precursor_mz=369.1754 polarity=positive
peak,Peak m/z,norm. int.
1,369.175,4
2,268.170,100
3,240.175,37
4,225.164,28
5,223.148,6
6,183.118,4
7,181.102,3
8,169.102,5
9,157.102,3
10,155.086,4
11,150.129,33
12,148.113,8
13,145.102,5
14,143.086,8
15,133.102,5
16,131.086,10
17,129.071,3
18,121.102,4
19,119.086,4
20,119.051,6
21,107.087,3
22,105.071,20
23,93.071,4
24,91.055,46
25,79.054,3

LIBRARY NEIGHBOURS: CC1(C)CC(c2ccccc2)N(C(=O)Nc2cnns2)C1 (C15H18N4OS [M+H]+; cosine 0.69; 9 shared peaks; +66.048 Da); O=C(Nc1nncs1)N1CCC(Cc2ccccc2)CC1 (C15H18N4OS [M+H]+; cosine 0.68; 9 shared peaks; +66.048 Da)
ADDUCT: [M+H]+
FORMULA: C20H24N4OS
FRAGMENTS: 268.170 C18H22NO+, 240.175 C17H22N+, 150.129 C10H16N+, 105.071 C8H9+, 91.055 C7H7+
GROUPS: amide; thioether; benzene ring
NAME: 4-{4-[(4H-1,2,4-triazol-3-ylsulfanyl)methyl]benzoyl}-4-azatricyclo[4.3.1.1,3,8]undecane
SMILES: O=C(c1ccc(CSc2nnc[nH]2)cc1)N1CC2CC3CC(C2)CC1C3
INSTRUMENT: Bruker timsTOF Pro 2
COLLISION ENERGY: 40 eV
CCS: 191.4
